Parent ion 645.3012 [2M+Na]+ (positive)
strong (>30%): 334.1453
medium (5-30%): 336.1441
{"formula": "C16H25NO3S", "instrument": "Bruker timsTOF Pro 2", "collision_energy": "stepped 20/40/60 eV", "ccs": "255.7"}
